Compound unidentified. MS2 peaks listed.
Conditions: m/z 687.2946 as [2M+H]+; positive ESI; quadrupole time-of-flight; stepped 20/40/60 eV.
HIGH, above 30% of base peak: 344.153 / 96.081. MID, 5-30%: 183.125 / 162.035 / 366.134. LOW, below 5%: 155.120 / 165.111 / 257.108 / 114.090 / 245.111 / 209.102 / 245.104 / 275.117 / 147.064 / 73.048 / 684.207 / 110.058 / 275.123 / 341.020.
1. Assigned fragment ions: 257.108 C15H14FN2O+, 183.125 C8H15N4O+, 162.035 C9H5FNO+, 96.081 C6H10N+
2. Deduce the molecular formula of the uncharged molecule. C17H18FN5O2
3. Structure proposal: O=C(c1cc2cc(F)ccc2[nH]1)N1CCCC(O)(Cn2ccnn2)C1
